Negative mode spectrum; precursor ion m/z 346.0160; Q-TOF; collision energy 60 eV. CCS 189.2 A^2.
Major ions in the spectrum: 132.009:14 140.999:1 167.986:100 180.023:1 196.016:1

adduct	[M-H]-
candidate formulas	C13H14ClNO6S (+0.7 ppm), C9H12F3N3O4S2 (+3.3 ppm), C13H12Cl2F5N (-9.9 ppm); 123 CHNOPSFCl formulas within 10 ppm
formula	C13H14ClNO6S
smiles	O=C(O)COc1ccc(NC(=O)C2CCS(=O)(=O)C2)cc1Cl
name	2-[2-chloro-4-(1,1-dioxo-1lambda6-thiolane-3-amido)phenoxy]acetic acid
